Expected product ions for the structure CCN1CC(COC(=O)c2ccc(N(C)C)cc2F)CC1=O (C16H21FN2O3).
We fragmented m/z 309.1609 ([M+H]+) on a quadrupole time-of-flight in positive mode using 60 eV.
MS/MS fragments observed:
166.067[100%]
138.072[35%]
123.049[69%]
122.041[23%]
118.066[14%]
110.051[32%]
109.046[43%]
97.046[54%]
96.037[12%]
95.030[15%]
91.055[18%]
77.039[18%]
Ion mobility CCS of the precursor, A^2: 171.3
